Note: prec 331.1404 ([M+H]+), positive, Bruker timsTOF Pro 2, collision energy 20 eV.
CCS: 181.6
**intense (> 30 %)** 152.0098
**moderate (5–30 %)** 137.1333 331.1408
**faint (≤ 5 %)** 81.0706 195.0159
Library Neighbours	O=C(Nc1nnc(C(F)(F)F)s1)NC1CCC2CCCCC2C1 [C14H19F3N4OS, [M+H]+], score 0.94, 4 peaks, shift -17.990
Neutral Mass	330.1326
Candidate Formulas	C14H20F2N4OS (+1.6 ppm), C9H15F5N8 (-2.6 ppm), C11H19ClN8O2 (+3.6 ppm), C15H29Cl2FS (-6.0 ppm), C11H24F2N4OS2 (-8.6 ppm); 56 CHNOPSFCl formulas within 10 ppm
Formula	C14H20F2N4OS
Precursor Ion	C14H21F2N4OS+
Fragments	152.0098 C3H4F2N3S+, 137.1333 C10H17+, 81.0706 C6H9+
Smiles	CC1(C)C2CCC1(C)C(NC(=O)Nc1nnc(C(F)F)s1)C2
